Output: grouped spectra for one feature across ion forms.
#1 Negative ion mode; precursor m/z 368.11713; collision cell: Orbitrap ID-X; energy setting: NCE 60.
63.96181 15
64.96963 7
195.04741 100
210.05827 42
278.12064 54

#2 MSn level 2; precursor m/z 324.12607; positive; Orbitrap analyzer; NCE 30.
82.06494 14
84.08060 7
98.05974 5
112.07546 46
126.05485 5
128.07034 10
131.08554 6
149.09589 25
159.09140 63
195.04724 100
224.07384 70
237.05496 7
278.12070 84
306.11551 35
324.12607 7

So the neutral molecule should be 323.1189 from 368.11713 as [M+HCOO]-; 323.1188 from 324.12607 as [M+H]+.
1. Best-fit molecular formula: C16H21NO4S
2. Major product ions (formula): from the [M+HCOO]- precursor, 278.12064 C15H20NO2S-; 64.96963 HO2S-; 63.96181 O2S-
3. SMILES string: O=C(O)C1CCN(S(=O)(=O)c2ccc3c(c2)CCCC3)CC1
